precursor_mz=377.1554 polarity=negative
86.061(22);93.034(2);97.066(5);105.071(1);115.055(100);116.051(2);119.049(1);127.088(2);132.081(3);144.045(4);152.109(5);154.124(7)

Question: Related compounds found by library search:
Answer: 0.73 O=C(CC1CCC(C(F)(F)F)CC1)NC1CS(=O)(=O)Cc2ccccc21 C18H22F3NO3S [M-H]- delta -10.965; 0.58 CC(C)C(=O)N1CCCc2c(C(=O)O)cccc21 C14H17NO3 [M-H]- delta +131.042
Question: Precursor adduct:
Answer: [M-H]-
Question: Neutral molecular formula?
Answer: C19H26N2O4S
Question: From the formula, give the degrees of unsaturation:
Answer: 8
Question: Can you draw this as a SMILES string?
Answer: CC(C)C(=O)N1CCC(C(=O)NC2CS(=O)(=O)Cc3ccccc32)CC1
Question: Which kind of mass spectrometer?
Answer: Bruker timsTOF Pro 2
Question: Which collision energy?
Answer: 60 eV
Question: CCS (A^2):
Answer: 206.5
